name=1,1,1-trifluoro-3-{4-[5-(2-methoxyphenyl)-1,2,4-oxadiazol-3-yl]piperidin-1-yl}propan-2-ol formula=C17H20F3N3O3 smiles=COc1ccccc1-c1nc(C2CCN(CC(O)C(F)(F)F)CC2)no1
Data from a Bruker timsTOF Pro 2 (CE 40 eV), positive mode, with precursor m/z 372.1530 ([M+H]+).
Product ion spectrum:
strong (>30%): 135.0448 372.1541
medium (5-30%): 357.1307 142.0481 239.1011
weak (<5%): 77.0392 223.1062 194.0794 196.0951 288.1350 221.0908
